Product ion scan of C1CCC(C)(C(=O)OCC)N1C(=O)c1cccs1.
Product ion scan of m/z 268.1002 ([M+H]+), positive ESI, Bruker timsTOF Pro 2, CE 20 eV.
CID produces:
194.0643 100 C10H12NOS+
110.9907 49 C5H3OS+
222.0596 7 C11H12NO2S+
268.1013 5 C13H18NO3S+
